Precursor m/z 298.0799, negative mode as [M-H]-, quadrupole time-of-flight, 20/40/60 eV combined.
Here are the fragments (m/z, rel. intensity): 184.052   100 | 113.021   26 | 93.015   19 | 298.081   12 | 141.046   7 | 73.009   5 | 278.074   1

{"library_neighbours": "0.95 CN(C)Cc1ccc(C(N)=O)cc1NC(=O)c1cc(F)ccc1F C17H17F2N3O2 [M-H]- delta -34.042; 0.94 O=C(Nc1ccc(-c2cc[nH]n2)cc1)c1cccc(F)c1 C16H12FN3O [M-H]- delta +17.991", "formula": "C16H11F2N3O", "fragments": "184.052 C10H6N3O-; 113.021 C6H3F2-; 93.015 C6H2F-", "rdbe": "12", "groups": "amide, benzene ring, imidazole, aryl fluoride", "smiles": "O=C(Nc1cccc(-c2ncc[nH]2)c1)c1cccc(F)c1F", "name": "2,3-difluoro-N-[3-(1H-imidazol-2-yl)phenyl]benzamide"}
